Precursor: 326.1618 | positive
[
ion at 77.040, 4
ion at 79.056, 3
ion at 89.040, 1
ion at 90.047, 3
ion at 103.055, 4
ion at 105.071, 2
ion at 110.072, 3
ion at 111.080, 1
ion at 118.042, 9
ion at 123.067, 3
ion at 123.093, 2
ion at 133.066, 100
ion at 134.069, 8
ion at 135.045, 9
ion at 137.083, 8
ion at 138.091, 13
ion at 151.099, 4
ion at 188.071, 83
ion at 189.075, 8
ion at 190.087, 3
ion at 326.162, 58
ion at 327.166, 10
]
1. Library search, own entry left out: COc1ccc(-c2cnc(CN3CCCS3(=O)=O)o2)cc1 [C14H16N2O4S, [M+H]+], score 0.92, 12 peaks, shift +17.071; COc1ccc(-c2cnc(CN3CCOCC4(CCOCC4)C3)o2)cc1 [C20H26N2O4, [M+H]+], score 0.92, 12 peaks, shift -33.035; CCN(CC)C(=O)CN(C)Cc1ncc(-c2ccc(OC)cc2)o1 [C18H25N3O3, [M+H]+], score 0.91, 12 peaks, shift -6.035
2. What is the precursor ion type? [M+H]+
3. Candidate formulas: C17H19N5O2 (+2.0 ppm), C9H23N7O4S (+4.0 ppm), C11H21F2N5O4 (-5.0 ppm); 31 CHNOPSFCl formulas within 10 ppm
4. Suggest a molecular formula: C17H19N5O2
5. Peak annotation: 188.071 C11H10NO2+, 151.099 C7H11N4+, 137.083 C6H9N4+, 79.056 C6H7+, 77.040 C6H5+
6. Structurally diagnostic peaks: 77.040 = phenyl
7. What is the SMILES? COc1ccc(-c2cnc(CN3CCn4c(C)nnc4C3)o2)cc1
8. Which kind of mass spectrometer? Bruker timsTOF Pro 2
9. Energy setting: 20/40/60 eV combined
10. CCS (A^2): 177.9
